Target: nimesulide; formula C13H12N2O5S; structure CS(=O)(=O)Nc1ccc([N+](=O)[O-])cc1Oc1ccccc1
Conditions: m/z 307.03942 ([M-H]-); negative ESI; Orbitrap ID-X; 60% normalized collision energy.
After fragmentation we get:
229.06084 = 27 | 227.04527 = 13 | 198.05522 = 26 | 197.04750 = 7 | 170.06056 = 38 | 142.06569 = 49 | 122.02425 = 100 | 78.98545 = 68 | 69.03421 = 7 | 63.96195 = 75 |
45.99301 = 43
